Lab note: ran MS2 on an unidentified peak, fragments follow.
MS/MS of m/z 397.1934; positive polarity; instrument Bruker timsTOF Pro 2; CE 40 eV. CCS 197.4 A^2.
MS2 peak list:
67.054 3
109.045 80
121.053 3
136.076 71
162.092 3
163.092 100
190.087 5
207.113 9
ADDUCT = [M+H]+
FORMULA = C23H25FN2O3
SMILES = C1CCC(C(=O)NC2CCN(c3ccccc3OC)C2=O)(c2ccc(F)cc2)C1
